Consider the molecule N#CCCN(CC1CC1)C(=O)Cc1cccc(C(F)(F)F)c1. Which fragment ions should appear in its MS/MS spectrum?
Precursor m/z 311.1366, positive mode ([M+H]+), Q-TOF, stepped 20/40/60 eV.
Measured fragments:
80.0494 4
82.0655 5
83.0608 12
84.0813 16
91.0547 6
96.0814 29
108.0816 67
109.0455 19
119.0302 5
125.1081 37
140.0442 8
159.0424 100
167.0311 13
184.0572 19
237.0835 25
238.1041 17
257.0901 8
282.1101 6
291.1307 20
311.1368 89
